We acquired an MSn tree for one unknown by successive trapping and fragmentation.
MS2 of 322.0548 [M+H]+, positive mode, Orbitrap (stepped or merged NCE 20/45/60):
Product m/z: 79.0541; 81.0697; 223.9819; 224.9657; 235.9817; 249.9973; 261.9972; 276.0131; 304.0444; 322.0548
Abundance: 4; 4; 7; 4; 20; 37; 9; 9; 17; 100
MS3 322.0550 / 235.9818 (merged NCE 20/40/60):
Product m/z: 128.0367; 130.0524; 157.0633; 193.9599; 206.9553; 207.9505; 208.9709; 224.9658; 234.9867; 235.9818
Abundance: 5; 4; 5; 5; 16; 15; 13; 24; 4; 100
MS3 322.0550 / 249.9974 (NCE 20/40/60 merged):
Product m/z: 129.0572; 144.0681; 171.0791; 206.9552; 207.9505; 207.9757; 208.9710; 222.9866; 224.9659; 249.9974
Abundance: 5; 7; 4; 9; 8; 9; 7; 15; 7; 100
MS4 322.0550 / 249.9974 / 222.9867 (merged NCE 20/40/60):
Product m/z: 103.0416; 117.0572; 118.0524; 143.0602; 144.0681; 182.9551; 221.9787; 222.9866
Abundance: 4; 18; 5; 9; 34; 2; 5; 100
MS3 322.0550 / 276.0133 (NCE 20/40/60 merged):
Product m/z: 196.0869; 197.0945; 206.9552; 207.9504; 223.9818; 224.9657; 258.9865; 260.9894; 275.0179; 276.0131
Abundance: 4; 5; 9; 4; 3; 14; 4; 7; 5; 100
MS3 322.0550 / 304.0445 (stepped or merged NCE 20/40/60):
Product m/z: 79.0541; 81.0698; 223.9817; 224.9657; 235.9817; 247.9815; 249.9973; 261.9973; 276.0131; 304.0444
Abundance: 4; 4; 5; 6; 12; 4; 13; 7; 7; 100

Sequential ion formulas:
C14H17BrN3O+, minus C5H10O gives C9H7BrN3+
C14H17BrN3O+, minus C4H8O gives C10H9BrN3+, minus CHN gives C9H8BrN2+
C14H17BrN3O+, minus C2H6O gives C12H11BrN3+
C14H17BrN3O+, minus H2O gives C14H15BrN3+
- Which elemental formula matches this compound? C14H16BrN3O
- Annotation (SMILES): c1c(Br)ccc2nc(N3CCCC(CO)C3)ncc12
